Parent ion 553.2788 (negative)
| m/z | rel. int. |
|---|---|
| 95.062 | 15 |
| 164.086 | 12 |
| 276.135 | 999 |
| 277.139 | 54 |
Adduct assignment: [2M-H]-
Molecular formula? C14H19N3O3
Enter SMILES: Cc1cn(C)nc1C(=O)NC1CC2CC(C(=O)O)CC21
Instrument: Bruker timsTOF Pro 2
Collision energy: stepped 20/40/60 eV
Collision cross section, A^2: 229.4
